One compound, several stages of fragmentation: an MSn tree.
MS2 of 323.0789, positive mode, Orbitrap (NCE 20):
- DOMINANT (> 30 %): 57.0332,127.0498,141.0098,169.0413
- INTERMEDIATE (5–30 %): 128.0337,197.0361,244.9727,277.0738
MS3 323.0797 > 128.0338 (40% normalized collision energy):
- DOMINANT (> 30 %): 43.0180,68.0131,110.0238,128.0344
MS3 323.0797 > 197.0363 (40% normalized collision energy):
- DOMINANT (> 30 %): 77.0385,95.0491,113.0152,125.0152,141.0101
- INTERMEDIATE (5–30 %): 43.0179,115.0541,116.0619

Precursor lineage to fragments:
C15H16ClN2O4+ -(C10H10ClNO)-> C5H6NO3+
C15H16ClN2O4+ -(C5H6N2O2)-> C10H10ClO2+
{"adduct": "[M+H]+", "formula": "C15H15ClN2O4", "smiles": "CCC(NC(=O)c1ncoc1C)(C(=O)O)c1ccc(Cl)cc1"}
